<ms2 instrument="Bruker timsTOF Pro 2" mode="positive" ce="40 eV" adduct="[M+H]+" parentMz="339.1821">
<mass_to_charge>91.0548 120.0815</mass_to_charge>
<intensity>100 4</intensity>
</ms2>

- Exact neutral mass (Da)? 338.1743
- Based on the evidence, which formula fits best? C19H22N4O2
- Write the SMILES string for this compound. CCn1nc(C(=O)NC2C3CN(Cc4ccccc4)CC32)ccc1=O
